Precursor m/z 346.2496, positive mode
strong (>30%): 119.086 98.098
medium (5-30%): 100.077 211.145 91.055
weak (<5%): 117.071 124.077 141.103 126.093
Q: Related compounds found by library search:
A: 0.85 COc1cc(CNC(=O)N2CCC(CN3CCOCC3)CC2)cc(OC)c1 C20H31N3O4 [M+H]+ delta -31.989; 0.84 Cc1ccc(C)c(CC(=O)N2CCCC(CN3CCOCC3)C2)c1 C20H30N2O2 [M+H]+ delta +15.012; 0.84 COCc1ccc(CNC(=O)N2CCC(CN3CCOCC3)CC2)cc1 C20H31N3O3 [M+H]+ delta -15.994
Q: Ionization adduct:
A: [M+H]+
Q: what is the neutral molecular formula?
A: C20H31N3O2
Q: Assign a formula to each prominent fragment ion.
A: 211.145 C11H19N2O2+, 119.086 C9H11+, 100.077 C5H10NO+, 98.098 C6H12N+, 91.055 C7H7+
Q: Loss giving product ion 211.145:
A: C9H13N
Q: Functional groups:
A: tertiary amine; urea; benzene ring; piperidine; morpholine
Q: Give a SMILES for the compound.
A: Cc1ccc(CNC(=O)N2CCC(CN3CCOCC3)CC2)c(C)c1
Q: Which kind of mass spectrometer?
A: Bruker timsTOF Pro 2
Q: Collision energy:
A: 40 eV
Q: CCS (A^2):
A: 178.3
